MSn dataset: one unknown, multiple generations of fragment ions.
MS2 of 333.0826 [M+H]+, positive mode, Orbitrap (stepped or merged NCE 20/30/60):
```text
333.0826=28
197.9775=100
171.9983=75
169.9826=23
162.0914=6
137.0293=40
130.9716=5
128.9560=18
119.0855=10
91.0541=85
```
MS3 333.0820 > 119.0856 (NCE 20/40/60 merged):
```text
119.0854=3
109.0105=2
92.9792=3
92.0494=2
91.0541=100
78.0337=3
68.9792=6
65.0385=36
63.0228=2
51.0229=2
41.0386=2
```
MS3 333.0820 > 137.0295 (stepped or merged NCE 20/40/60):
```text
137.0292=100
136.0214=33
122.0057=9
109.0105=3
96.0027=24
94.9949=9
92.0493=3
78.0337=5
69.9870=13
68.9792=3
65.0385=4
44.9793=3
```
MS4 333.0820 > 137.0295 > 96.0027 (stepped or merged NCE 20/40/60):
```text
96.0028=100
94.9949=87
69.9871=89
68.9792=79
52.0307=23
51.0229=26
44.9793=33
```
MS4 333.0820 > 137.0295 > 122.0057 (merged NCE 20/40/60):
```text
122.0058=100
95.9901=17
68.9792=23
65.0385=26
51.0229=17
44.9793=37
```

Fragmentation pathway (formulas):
C17H18ClN2OS+ -(C8H7ClN2OS)-> C9H11+
C17H18ClN2OS+ -(C10H11ClNO)-> C7H7NS+ -(C2H3N)-> C5H4S+
C17H18ClN2OS+ -(C10H11ClNO)-> C7H7NS+ -(CH3)-> C6H4NS+
Formula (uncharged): C17H17ClN2OS. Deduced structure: CC(CNC(=O)c1cc2sc(Cl)cc2n1C)c1ccccc1.
